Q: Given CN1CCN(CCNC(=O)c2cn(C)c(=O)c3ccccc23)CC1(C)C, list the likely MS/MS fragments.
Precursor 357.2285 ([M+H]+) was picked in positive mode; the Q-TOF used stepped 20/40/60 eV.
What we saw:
MAJOR (over 30%): 186.056 [C11H8NO2+] 229.098 [C13H13N2O2+] 357.229 [C20H29N4O2+]
MODERATE (5 to 30%): 89.039 129.139 [C7H17N2+] 131.050 158.061 [C10H8NO+]
MINOR (up to 5%): 185.071 [C11H9N2O+]
Collision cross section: 191.6
